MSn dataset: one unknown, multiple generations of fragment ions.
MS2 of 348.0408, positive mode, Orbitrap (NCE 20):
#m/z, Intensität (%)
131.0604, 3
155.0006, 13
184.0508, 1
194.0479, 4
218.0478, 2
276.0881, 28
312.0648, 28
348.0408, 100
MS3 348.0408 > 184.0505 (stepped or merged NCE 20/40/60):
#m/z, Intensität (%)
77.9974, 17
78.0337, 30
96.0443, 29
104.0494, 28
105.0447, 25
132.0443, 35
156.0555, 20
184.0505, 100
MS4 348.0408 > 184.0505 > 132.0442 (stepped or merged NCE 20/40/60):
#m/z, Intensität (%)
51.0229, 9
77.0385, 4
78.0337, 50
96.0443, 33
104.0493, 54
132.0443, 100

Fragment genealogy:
C15H12Cl2N5O+ -(C5H6Cl2N2)-> C10H6N3O+ -(C2N2)-> C8H6NO+
Q: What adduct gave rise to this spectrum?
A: [M+H]+
Q: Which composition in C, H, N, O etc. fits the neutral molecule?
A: C15H11Cl2N5O
Q: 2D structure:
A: O=c1c(Cl)c(NCc2ccccn2)cnn1-c1cccc(Cl)n1
